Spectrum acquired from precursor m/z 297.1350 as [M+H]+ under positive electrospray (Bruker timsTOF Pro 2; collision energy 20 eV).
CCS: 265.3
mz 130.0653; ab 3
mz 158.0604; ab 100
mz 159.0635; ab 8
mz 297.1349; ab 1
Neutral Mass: 296.1273
Candidate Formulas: C16H16N4O2 (+1.3 ppm), C15H21ClN2O2 (-4.8 ppm), C10H18F2N4O4 (-6.4 ppm), C10H21ClN4O4 (+8.7 ppm); 28 CHNOPSFCl formulas within 10 ppm
Formula: C16H16N4O2
Precursor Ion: C16H17N4O2+
Smiles: Cn1ccc2c(C(=O)NC(c3ncon3)C3CC3)cccc21
